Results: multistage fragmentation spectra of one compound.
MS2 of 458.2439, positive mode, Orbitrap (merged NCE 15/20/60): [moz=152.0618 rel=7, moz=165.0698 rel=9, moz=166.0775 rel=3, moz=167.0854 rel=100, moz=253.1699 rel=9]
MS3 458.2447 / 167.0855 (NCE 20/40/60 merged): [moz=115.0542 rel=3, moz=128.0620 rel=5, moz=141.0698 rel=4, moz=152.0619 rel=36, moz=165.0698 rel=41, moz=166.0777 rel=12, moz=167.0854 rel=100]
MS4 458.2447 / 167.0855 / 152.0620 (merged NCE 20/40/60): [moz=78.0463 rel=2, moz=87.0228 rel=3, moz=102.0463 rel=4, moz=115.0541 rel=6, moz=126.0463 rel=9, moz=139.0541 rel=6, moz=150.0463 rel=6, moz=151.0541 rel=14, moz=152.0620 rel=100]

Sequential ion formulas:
C28H32N3O3+, minus C15H21N3O3 gives C13H11+, minus CH3 gives C12H8+
ADDUCT: [M+H]+
FORMULA: C28H31N3O3
SMILES: COC(=O)C(Cc1ccccc1)NC(=O)N1CCN(C(c2ccccc2)c2ccccc2)CC1
